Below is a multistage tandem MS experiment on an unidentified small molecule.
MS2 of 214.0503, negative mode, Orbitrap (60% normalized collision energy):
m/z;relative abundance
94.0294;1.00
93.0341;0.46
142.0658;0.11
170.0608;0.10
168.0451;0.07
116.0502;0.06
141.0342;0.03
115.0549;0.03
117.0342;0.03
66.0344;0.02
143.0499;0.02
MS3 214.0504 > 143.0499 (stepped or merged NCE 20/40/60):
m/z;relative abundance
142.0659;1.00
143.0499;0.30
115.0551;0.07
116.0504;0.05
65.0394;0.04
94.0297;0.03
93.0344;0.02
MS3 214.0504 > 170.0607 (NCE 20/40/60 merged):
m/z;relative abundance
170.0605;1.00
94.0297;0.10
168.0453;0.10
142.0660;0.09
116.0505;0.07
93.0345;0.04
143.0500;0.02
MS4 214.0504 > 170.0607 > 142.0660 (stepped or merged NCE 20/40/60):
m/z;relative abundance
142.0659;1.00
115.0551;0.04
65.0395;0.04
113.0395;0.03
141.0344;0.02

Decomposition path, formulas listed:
C12H8NO3- -(CO2)-> C11H8NO- -(CO)-> C10H8N-
Adduct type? [M-H]-. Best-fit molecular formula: C12H9NO3. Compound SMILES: O=C(O)c1ccncc1Oc1ccccc1.
